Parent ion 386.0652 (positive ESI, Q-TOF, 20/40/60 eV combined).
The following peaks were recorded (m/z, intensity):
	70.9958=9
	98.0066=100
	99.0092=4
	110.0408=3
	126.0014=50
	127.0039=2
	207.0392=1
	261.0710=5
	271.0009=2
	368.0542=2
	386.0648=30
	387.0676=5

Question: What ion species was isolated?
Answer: [M+H]+
Question: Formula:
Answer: C15H16FN3O4S2
Question: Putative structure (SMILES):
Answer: N1(S(=O)(=O)c2ccc(F)c(NC(=O)Cc3cscn3)c2)CCOCC1
